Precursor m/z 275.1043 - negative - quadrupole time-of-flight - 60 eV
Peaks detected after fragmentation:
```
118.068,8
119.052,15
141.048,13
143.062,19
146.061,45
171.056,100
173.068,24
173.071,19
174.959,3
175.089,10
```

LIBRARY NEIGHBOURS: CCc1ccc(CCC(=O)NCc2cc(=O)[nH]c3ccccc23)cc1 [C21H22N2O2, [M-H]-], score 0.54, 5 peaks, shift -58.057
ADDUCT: [M-H]-
FORMULA: C14H16N2O4
PRECURSOR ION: C14H15N2O4-
FRAGMENTS: 175.089 C10H11N2O-, 143.062 C9H7N2-, 141.048 C9H5N2-, 119.052 C8H7O-, 118.068 C8H8N-
SMILES: CCC(=O)N1CCc2cc(C(=O)NCC(=O)O)ccc21
NAME: 2-[(1-propanoyl-2,3-dihydro-1H-indol-5-yl)formamido]acetic acid
